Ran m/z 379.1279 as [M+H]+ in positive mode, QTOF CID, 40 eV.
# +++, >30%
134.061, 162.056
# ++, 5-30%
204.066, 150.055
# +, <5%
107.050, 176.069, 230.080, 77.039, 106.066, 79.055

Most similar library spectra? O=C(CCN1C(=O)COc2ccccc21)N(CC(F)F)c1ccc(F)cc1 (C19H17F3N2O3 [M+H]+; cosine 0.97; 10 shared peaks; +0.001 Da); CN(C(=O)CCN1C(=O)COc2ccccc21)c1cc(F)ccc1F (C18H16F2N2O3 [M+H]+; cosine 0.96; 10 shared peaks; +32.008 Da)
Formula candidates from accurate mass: C12H23ClF3N4O2P (+1.8 ppm), C19H17F3N2O3 (+4.0 ppm), C22H14N6O (-6.0 ppm), C20H23ClO5 (-7.3 ppm), C13H23ClN6O3S (-9.2 ppm); 142 CHNOPSFCl formulas within 10 ppm
What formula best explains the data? C19H17F3N2O3
Best-matching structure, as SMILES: O=C(CCN1C(=O)COc2ccccc21)N(CC(F)(F)F)c1ccccc1
